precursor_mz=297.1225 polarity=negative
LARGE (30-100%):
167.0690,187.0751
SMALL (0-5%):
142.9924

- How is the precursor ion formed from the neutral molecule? [M-H]-
- Determine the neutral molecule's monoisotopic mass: 298.1293
- What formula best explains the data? C15H17F3N2O
- Any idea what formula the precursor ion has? C15H16F3N2O-
- Which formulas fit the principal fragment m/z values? 187.0751 C10H10F3-
- Number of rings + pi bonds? 7
- Structure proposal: CC(CC#N)NC(=O)C(C)(C)c1cccc(C(F)(F)F)c1
- Name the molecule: N-(1-cyanopropan-2-yl)-2-methyl-2-[3-(trifluoromethyl)phenyl]propanamide
- Instrument: Bruker timsTOF Pro 2
- Collision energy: 40 eV
- CCS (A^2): 176.7
